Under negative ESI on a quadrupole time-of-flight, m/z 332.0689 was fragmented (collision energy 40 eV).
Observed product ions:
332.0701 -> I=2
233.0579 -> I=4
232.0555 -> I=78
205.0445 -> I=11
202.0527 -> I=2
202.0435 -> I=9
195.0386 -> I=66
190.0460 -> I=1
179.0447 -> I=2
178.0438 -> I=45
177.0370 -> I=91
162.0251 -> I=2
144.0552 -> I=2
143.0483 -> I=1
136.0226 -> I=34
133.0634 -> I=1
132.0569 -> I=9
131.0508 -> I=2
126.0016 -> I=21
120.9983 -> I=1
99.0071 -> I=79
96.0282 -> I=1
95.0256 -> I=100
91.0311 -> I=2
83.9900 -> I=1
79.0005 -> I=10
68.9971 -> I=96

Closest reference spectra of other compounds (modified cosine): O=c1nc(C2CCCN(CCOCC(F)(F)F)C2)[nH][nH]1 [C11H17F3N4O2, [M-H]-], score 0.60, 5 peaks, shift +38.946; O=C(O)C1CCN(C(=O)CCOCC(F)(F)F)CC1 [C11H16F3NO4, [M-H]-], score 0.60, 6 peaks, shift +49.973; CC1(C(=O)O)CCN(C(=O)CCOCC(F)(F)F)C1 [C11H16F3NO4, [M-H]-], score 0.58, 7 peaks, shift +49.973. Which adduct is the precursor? [M-H]-. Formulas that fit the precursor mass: C13H14F3N3O2S (+0.9 ppm), C11H17ClN5O3P (+1.3 ppm), C10H13ClFN7O3 (+2.8 ppm), C13H17FNO6P (-4.7 ppm); 81 CHNOPSFCl formulas within 10 ppm. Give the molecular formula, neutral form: C13H14F3N3O2S. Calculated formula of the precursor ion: C13H13F3N3O2S-. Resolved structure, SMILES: FC(F)(F)COCCC(=O)Nc1nc(-c2cccn2C)cs1. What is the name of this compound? N-[4-(1-methyl-1H-pyrrol-2-yl)-1,3-thiazol-2-yl]-3-(2,2,2-trifluoroethoxy)propanamide.
